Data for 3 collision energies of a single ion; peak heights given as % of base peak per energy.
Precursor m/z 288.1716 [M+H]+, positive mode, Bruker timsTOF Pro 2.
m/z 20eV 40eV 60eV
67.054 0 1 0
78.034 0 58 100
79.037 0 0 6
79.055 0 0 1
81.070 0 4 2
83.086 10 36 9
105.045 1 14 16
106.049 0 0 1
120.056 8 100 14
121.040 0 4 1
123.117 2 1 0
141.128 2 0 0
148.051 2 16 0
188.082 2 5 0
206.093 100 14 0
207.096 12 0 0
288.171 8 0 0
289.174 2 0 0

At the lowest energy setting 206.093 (C10H12N3O2+) is the base peak; at the highest, 78.034 (C5H4N+) is.
Fragments	206.093 C10H12N3O2+, 148.051 C7H6N3O+, 120.056 C6H6N3+, 105.045 C6H5N2+, 83.086 C6H11+, 78.034 C5H4N+
Formula	C16H21N3O2
Smiles	CCC(OC1CCCCC1)c1nc(-c2ccccn2)no1
